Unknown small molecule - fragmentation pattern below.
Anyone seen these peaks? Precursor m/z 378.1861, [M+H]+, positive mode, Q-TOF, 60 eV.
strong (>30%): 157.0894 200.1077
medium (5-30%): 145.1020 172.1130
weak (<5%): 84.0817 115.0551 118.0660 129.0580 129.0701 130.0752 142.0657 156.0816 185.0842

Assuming [M+H]+, what neutral mass results? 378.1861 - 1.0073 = 377.1788 Da.
Elemental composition C19H27N3O3S (+4.0 ppm, RDBE 8), picked from 68 formulas within 10 ppm.
Reading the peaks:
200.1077 C13H14NO+, loss of C6H14N2O2S
185.0842 C12H11NO+, loss of C7H17N2O2S
172.1130 C12H14N+, loss of C7H14N2O3S
157.0894 C11H11N+, loss of C8H17N2O3S
Identity: 6-tert-butyl-N-(1-methanesulfonylpiperidin-3-yl)-1H-indole-2-carboxamide, C19H27N3O3S, structure CC(C)(C)c1ccc2cc(C(=O)NC3CCCN(S(C)(=O)=O)C3)[nH]c2c1.
